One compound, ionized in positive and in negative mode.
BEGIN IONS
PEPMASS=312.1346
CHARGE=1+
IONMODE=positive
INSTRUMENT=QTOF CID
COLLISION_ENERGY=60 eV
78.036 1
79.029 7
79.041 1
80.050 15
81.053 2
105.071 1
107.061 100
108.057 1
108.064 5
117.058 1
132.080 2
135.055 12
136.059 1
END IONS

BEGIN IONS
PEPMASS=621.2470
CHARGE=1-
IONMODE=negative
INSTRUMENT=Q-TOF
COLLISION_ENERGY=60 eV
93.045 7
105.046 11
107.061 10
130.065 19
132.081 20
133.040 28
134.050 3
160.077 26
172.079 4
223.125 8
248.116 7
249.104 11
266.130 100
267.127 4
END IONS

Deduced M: 311.1273 from 312.1346 as [M+H]+, 311.1271 from 621.2470 as [2M-H]-.
Give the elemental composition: C17H17N3O3. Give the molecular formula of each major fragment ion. from the [2M-H]- precursor, 266.130 C16H16N3O-; 160.077 C10H10NO-; 133.040 C7H5N2O-; 132.081 C9H10N-; 130.065 C9H8N-. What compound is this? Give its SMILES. O=C(O)C1c2ccccc2CCN1C(=O)CCc1ccncn1. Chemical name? 2-[3-(pyrimidin-4-yl)propanoyl]-1,2,3,4-tetrahydroisoquinoline-1-carboxylic acid.
